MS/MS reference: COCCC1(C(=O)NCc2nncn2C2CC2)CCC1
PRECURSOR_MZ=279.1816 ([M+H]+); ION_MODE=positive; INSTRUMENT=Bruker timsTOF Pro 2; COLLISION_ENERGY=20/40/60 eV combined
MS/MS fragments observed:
HIGH [30-100%] | 79.055 [C6H7+] / 81.070 [C6H9+] / 113.096 [C7H13O+] / 141.091 [C8H13O2+] / 153.114 [C7H13N4+] / 279.182 [C14H23N4O2+]
MID [5-30%] | 77.039 [C6H5+] / 83.086 [C6H11+] / 122.072 [C6H8N3+] / 124.087 [C6H10N3+] / 247.156 [C13H19N4O+]
LOW [0-5%] | 110.072 [C5H8N3+] / 139.098 [C6H11N4+] / 261.171 [C14H21N4O+]
Collision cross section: 163.4
